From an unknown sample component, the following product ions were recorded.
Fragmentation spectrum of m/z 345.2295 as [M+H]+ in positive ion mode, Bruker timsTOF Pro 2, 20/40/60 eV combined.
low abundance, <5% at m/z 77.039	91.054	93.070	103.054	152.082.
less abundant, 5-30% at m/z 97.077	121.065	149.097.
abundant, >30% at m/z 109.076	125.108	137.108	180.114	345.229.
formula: C19H28N4O2
smiles: CCOc1ccc(C(C)NC(=O)NCc2c(C)nn(CC)c2C)cc1
